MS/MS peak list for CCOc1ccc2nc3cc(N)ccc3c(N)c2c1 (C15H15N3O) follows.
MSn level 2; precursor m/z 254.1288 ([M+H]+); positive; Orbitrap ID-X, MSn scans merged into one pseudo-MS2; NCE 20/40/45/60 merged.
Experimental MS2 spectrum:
<peaks>
226.0973	100
197.0945	82
254.1283	69
196.0868	33
198.1024	16
225.0896	14
181.0759	11
179.0603	10
</peaks>
